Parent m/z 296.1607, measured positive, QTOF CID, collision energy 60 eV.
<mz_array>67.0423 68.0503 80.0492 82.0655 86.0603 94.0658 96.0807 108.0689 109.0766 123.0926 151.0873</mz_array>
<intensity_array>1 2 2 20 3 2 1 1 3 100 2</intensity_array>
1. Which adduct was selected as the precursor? [M+H]+
2. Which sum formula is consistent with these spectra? C14H21N3O4
3. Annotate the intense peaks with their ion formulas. 123.0926 C7H11N2+; 86.0603 C4H8NO+; 82.0655 C5H8N+
4. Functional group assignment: carboxylic acid, amide, morpholine, pyrazole
5. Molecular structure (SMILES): Cc1nn(C)c(C)c1CC(=O)N1CCOCC1CC(=O)O
6. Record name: 2-{4-[2-(1,3,5-trimethyl-1H-pyrazol-4-yl)acetyl]morpholin-3-yl}acetic acid
